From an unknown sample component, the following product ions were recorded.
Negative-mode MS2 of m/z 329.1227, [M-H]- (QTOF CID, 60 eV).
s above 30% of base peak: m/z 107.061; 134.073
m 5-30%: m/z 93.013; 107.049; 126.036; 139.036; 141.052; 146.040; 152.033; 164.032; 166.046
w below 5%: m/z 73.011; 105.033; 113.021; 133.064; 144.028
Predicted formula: C17H16F2N4O. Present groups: urea, benzene ring, pyrimidine, aryl fluoride. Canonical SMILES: O=C(Nc1cnc(C2CC2)nc1)N1CCc2c(F)cc(F)cc2C1. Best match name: N-(2-cyclopropylpyrimidin-5-yl)-5,7-difluoro-1,2,3,4-tetrahydroisoquinoline-2-carboxamide.
